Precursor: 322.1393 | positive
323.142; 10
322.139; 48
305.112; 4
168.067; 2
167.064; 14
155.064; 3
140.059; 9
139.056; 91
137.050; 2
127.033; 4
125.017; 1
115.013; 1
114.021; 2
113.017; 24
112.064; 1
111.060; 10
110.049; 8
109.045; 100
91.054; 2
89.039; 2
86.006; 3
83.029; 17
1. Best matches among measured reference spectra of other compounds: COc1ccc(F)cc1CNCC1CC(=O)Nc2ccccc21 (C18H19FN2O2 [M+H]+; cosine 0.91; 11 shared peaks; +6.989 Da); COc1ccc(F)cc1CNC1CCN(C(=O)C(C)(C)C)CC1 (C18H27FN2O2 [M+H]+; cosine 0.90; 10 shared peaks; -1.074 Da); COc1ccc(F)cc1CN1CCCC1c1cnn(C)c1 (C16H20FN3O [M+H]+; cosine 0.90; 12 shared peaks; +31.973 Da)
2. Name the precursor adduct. [M+H]+
3. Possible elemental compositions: C16H20FN3OS (+2.8 ppm), C14H22F2NO3P (+4.6 ppm), C16H15N7O (-5.6 ppm), C13H24FN3OS2 (-7.7 ppm), C7H19F3N7O2P (+9.4 ppm); 42 CHNOPSFCl formulas within 10 ppm
4. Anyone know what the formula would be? C16H20FN3OS
5. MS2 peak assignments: 167.064 C8H11N2S+; 139.056 C8H8FO+; 113.017 C4H5N2S+; 109.045 C7H6F+; 83.029 C5H4F+
6. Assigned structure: COc1ccc(F)cc1CNC1CCN(c2nccs2)CC1
7. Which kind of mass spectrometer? Bruker timsTOF Pro 2
8. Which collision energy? 20/40/60 eV combined
9. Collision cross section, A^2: 170.0
